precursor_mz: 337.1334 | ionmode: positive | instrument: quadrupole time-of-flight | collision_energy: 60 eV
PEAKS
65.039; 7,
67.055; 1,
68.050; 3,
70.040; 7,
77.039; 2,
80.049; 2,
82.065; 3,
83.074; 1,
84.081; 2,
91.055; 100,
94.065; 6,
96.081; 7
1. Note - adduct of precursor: [M+H]+
2. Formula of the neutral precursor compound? C15H20N4O3S
3. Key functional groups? alcohol; sulfonamide; benzene ring; piperidine
4. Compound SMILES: Cc1ccccc1S(=O)(=O)N1CCCC(O)(Cn2ccnn2)C1
